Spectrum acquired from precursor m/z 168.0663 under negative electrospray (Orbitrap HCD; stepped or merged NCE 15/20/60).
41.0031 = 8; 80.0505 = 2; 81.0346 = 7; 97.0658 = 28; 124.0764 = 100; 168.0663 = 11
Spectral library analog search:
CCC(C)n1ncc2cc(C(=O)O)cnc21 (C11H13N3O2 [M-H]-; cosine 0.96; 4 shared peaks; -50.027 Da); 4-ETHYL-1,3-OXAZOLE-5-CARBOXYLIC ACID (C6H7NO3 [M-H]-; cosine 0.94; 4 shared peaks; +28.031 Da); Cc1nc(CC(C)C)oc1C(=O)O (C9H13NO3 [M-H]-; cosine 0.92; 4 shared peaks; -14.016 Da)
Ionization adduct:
[M-H]-
Candidate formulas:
C6H13F2NS (-0.6 ppm), C8H11NO3 (-1.9 ppm)
Suggest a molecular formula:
C8H11NO3
Peak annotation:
124.0764 C7H10NO-
Functional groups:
carboxylic acid
Annotated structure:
CC(C)(C)c1ocnc1C(=O)O
